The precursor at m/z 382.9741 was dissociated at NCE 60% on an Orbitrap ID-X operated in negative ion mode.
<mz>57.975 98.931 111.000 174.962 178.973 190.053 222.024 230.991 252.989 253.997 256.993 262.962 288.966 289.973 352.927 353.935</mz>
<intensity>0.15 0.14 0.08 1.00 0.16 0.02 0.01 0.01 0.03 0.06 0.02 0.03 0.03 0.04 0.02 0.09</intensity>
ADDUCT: [M-H]-
NEUTRAL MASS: 383.9828
FORMULA: C15H13ClN2O2S3
FRAGMENTS: 353.935 C13H7ClN2O2S3-, 174.962 C6H4ClO2S-, 111.000 C6H4Cl-
SMILES: CCSc1nc2ccc(NS(=O)(=O)c3ccccc3Cl)cc2s1
NAME: 2-CHLORO-N-[2-(ETHYLSULFANYL)-1,3-BENZOTHIAZOL-6-YL]BENZENE-1-SULFONAMIDE
